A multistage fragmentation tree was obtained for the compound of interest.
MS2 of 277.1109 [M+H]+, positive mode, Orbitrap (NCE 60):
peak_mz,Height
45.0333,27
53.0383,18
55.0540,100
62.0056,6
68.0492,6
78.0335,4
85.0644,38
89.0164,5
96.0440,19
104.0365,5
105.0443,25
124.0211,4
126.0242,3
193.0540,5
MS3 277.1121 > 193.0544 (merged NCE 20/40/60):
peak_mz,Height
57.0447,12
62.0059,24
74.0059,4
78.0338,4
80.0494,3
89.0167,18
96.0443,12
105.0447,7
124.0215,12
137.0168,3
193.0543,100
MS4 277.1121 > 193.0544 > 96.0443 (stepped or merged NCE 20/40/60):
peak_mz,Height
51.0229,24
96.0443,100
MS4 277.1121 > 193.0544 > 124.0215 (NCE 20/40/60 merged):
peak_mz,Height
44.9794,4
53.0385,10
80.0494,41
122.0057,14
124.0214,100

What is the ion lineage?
C13H17N4OS+ -(C5H8O)-> C8H9N4S+
Q: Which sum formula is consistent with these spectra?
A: C13H16N4OS
Q: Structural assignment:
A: COC1CC(N(C)c2nnc(-c3ccccn3)s2)C1
